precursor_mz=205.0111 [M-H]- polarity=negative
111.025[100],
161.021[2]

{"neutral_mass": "206.0191", "candidate_formulas": "C6H10N2O2S2 (0.0 ppm), C11H4F2O2 (+2.1 ppm), C6H2N6O3 (-2.2 ppm), C5H10Cl2F2N2 (-2.6 ppm), C8H5F3O3 (-3.4 ppm); 6 CHNOPSFCl formulas within 5 ppm", "formula": "C8H5F3O3", "fragments": "111.025 C6H4FO-", "smiles": "O=C(O)c1ccc(F)cc1OC(F)F", "name": "2-(difluoromethoxy)-4-fluorobenzoic acid", "instrument": "Orbitrap ID-X", "collision_energy": "NCE 20%"}
